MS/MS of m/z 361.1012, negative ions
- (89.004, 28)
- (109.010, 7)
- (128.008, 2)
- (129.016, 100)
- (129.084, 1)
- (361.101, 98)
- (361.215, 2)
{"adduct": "[M-H]-", "formula": "C18H16F2N2O4", "groups": "amide; phenol; carbamate; benzene ring; aryl fluoride", "smiles": "CC(NC(=O)c1c(O)cc(F)cc1F)c1ccc(N2CCOC2=O)cc1", "instrument": "Bruker timsTOF Pro 2", "collision_energy": "20/40/60 eV combined", "ccs": "190.5"}
